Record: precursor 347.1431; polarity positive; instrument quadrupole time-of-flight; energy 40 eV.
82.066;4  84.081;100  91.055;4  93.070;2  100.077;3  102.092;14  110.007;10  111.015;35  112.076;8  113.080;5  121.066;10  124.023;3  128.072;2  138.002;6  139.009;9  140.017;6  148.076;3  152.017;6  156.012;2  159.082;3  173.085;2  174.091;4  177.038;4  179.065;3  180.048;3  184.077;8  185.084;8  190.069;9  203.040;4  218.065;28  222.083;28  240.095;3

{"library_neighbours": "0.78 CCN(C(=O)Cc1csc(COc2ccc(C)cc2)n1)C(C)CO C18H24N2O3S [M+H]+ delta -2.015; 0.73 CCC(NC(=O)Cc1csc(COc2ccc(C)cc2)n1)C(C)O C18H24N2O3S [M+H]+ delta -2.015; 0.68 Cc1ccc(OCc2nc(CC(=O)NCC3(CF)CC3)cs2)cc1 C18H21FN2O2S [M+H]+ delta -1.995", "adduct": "[M+H]+", "formula": "C18H22N2O3S", "precursor_ion": "C18H23N2O3S+", "smiles": "Cc1ccc(OCc2nc(CC(=O)N(C)C3(CO)CC3)cs2)cc1"}
